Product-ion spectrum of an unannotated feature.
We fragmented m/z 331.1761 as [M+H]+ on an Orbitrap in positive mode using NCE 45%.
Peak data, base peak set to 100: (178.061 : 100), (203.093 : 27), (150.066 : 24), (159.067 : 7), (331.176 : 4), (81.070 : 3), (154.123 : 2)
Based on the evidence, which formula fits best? C17H22N4O3. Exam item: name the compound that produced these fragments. 11-{3-methyl-3H-imidazo[4,5-b]pyridine-7-carbonyl}-3,8-dioxa-11-azaspiro[5.6]dodecane. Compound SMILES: Cn1cnc2c(C(=O)N3CCOCC4(CCOCC4)C3)ccnc21.
